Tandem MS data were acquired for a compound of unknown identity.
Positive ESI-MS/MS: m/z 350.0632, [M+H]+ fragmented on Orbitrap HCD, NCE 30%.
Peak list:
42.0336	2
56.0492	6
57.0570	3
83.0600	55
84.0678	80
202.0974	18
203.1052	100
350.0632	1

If [M+H]+ is correct, the neutral compound is 350.0632 - 1.0073 = 349.0559 Da.
Even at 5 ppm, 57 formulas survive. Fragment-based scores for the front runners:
C14H15Cl2F2N3O -0.3 ppm, 100%
C11H12FN3O9 +0.5 ppm, 100%
C8H17Cl2N5O6 +1.0 ppm, 100%
C15H15N3O3S2 +1.3 ppm, 100%
C9H21Cl2N5OS2 -1.5 ppm, 100%
Coverage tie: C15H15N3O3S2 and C11H12FN3O9. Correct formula C15H15N3O3S2, mass error +1.3 ppm, RDBE 10.
How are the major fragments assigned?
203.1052 C11H13N3O+, loss of C4H3O2S2
202.0974 C11H12N3O+, loss of C4H4O2S2
84.0678 C4H8N2+, loss of C11H8NO3S2
83.0600 C4H7N2+, loss of C11H9NO3S2
Assign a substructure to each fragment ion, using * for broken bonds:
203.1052 *Nc1c(C)n(C)n(-c2ccccc2)c1=O
202.0974 *Nc1c(C)n(C)n(-c2ccccc2)c1=O
With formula C15H15N3O3S2, the structure that explains the spectrum is Cc1c(NS(=O)(=O)c2cccs2)c(=O)n(-c2ccccc2)n1C.
Similar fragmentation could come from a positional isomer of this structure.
